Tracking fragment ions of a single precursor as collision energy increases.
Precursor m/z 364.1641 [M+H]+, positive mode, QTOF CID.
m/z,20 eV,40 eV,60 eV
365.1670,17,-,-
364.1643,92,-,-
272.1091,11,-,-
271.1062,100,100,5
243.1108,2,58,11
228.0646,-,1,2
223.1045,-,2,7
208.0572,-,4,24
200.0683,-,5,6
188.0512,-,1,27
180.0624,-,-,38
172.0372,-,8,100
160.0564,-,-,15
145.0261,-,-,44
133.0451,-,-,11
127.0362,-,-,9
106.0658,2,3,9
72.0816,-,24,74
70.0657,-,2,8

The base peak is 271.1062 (C13H14F3N2O+) when the collision energy is low and 172.0372 (C8H5F3N+) when it is high.
FRAGMENTS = 271.1062 C13H14F3N2O+; 243.1108 C12H14F3N2+; 208.0572 C11H8F2NO+; 188.0512 C11H7FNO+; 180.0624 C10H8F2N+; 172.0372 C8H5F3N+; 145.0261 C7H4F3+; 72.0816 C4H10N+
FORMULA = C19H20F3N3O
SMILES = CN(CCc1ccccn1)C1CCN(c2ccccc2C(F)(F)F)C1=O
NAME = 3-{methyl[2-(pyridin-2-yl)ethyl]amino}-1-[2-(trifluoromethyl)phenyl]pyrrolidin-2-one
